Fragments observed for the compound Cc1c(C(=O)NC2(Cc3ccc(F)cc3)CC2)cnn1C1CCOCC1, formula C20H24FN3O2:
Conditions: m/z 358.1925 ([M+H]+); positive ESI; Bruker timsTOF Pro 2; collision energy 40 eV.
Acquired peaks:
67.0542/70 = C5H7+
85.0652/35 = C5H9O+
109.0405/1000
149.0773/56 = C10H10F+
163.0881/38
166.1036/485 = C10H13FN+
193.0976/278 = C10H13N2O2+
274.1347/121 = C15H17FN3O+
Collision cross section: 187.6
